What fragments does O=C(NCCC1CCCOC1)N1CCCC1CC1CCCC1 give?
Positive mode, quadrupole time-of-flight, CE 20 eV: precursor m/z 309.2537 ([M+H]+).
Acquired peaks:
strong (>30%): 98.0611 180.1396 309.2541
medium (5-30%): 154.1603
weak (<5%): 156.1033
Collision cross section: 179.7
